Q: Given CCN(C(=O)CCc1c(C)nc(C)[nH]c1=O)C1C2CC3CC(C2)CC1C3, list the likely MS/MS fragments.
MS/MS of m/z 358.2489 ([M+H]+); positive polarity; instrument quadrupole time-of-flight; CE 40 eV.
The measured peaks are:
96.046 , 49
135.118 , 111
137.072 , 90
151.088 , 385
179.082 , 999
180.176 , 89
